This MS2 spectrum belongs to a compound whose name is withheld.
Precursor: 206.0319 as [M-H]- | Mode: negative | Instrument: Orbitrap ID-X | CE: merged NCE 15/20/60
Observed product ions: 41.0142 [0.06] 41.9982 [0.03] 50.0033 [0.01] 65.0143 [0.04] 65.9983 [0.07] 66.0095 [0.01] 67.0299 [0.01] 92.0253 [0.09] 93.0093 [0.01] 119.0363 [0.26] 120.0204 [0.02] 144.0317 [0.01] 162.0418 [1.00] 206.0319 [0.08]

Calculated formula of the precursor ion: C7H4N5O3-
Main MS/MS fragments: 162.0418 C6H4N5O-, 119.0363 C5H3N4-, 41.9982 CNO-
Which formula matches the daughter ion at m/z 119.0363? C5H3N4-
Suggest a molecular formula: C7H5N5O3
Metabolite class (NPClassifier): Alkaloids / Pseudoalkaloids / pteridine alkaloids
Candidate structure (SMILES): Nc1nc(=O)c2nc(C(=O)O)cnc2[nH]1
Common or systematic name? pterin-6-carboxylic acid
